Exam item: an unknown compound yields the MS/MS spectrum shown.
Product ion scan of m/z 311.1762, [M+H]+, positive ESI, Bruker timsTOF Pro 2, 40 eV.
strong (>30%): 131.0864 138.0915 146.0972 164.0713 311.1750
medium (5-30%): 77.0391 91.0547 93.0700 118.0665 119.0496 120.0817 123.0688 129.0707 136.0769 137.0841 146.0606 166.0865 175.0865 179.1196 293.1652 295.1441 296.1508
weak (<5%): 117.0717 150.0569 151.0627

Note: [M+H]+ assumed; M = 311.1762 - 1.0073 = 310.1689 Da.
25 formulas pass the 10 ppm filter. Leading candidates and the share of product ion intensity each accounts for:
C19H22N2O2 +2.6 ppm, 100%
C14H23ClN6 +5.3 ppm, 97%
C12H19FN8O +7.5 ppm, 99%
NOTE: C19H22N2O2 and C12H19FN8O tie on coverage -> reporting C19H22N2O2 (+2.6 ppm, RDBE 10)
Breaking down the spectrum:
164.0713 C9H10NO2+, loss of C10H13N
146.0972 C10H12N+, loss of C9H11NO2
138.0915 C8H12NO+, loss of C11H11NO
131.0864 C10H11+, loss of C9H12N2O2
91.0547 C7H7+, loss of C12H16N2O2; benzyl/tropylium
Bond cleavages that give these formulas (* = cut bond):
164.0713 *C(=O)c1cc(O)nc(C(C)C)c1
146.0972 *N1CCC(c2ccccc2)C1
138.0915 *c1cc(O)nc(C(C)C)c1
131.0864 *CCC(C*)c1ccccc1
We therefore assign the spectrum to CC(C)c1cc(C(=O)N2CCC(c3ccccc3)C2)cc(O)n1, a compound of formula C19H22N2O2.
